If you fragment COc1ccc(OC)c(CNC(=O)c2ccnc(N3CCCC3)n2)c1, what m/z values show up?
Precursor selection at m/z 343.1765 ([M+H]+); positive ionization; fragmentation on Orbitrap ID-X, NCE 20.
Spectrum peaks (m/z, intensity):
(97.0648,14) C6H9O+
(150.1027,13) C8H12N3+
(151.0753,62) C9H11O2+
(228.0586,6)
(343.1758,100) C18H23N4O3+
